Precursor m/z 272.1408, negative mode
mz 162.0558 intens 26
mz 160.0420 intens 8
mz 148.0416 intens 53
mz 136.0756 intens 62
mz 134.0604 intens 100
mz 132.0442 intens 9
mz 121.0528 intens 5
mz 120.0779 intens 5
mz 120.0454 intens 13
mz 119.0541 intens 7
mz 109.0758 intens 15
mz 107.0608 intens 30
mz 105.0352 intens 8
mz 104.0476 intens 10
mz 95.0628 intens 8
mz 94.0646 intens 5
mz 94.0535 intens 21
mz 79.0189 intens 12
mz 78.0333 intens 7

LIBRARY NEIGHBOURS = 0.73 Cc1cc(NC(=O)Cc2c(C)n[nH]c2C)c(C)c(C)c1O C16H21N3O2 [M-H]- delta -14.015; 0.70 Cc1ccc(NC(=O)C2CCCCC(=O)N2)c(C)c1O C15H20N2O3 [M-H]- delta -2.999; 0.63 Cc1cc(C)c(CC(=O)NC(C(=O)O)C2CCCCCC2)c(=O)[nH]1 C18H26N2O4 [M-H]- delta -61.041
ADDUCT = [M-H]-
FORMULA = C15H19N3O2
PRECURSOR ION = C15H18N3O2-
FRAGMENTS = 148.0416 C8H6NO2-; 136.0756 C8H10NO-; 134.0604 C8H8NO-
SMILES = c1c(C)c(O)cc(NC(=O)Cc2c(C)n[nH]c2C)c1C
INSTRUMENT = Bruker timsTOF Pro 2
COLLISION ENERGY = 60 eV
CCS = 164.3
